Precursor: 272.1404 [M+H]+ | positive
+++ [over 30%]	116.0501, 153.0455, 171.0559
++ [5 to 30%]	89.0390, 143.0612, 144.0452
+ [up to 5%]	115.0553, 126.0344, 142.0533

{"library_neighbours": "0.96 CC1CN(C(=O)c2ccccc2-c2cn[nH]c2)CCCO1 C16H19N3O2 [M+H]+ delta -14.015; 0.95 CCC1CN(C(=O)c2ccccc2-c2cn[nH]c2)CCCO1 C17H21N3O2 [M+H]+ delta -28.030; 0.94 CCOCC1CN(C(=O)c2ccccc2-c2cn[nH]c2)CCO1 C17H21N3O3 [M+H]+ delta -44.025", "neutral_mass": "271.1321", "formula": "C15H17N3O2", "smiles": "[nH]1cc(-c2ccccc2C(=O)NCC2CCCO2)cn1", "instrument": "Bruker timsTOF Pro 2", "collision_energy": "40 eV"}
